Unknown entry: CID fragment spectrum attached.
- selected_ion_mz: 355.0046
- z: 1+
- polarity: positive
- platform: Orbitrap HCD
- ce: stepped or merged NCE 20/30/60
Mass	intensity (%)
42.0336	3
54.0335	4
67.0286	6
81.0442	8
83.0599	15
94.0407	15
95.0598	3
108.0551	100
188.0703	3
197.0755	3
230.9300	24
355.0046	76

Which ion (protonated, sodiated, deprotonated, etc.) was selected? [M+H]+
Which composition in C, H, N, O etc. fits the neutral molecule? C12H11IN4O
Deduced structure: Cn1nccc1C=NNC(=O)c1ccccc1I
